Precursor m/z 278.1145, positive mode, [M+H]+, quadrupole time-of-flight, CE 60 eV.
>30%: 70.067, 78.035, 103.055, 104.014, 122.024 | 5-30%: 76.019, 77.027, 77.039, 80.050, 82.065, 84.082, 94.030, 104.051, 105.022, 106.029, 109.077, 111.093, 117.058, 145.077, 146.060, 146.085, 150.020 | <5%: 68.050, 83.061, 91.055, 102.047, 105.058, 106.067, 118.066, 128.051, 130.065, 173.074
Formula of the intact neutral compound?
C13H15N3O4
Composition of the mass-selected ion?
C13H16N3O4+
What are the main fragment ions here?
122.024 C6H4NO2+, 104.014 C6H2NO+, 78.035 C5H4N+, 77.027 C5H3N+, 70.067 C4H8N+
Is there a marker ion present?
70.067 = pyrrolinium (proline/pyrrolidine immonium)
Give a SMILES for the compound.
CNC(=O)C1CCCN1C(=O)c1ccc(C(=O)O)nc1
Known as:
5-[2-(methylcarbamoyl)pyrrolidine-1-carbonyl]pyridine-2-carboxylic acid
